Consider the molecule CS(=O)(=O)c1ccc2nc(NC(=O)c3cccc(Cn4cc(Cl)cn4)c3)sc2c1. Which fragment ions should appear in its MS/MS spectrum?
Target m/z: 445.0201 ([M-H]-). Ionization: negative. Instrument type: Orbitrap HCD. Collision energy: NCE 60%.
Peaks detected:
+++, over 30%: 57.9749 148.0088 366.0329
++, 5 to 30%: 100.9902 136.9929 149.0167 162.9958 178.9906 213.0225 225.9859 259.0375 273.0475
